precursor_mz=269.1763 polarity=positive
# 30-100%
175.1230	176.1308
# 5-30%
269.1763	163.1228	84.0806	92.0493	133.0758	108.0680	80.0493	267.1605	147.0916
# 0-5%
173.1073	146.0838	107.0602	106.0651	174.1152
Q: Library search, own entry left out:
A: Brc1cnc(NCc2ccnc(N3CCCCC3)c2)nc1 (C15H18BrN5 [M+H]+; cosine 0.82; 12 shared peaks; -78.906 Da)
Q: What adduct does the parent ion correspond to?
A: [M+H]+
Q: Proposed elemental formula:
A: C16H20N4
Q: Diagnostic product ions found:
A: 84.0806 = tetrahydropyridinium (piperidine type)
Q: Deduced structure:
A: c1ccc(NCc2ccnc(N3CCCCC3)c2)nc1
Q: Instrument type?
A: Orbitrap ID-X
Q: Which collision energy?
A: NCE 45%
